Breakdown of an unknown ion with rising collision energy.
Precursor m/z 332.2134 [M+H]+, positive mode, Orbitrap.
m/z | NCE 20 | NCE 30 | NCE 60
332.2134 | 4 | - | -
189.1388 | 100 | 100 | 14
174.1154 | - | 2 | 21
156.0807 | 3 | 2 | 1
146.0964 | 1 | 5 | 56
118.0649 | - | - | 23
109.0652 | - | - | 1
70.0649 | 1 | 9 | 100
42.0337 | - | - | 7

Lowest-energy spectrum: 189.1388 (C12H17N2+) on top. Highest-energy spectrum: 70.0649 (C4H8N+) on top.
{"fragments": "189.1388 C12H17N2+, 174.1154 C11H14N2+, 146.0964 C10H12N+, 118.0649 C8H8N+, 70.0649 C4H8N+", "formula": "C22H25N3", "class": "Diazinanes / Piperazines", "smiles": "Cc1cccc(N2CCN(CCc3ccc4ccccc4n3)CC2)c1", "name": "Centhaquine"}
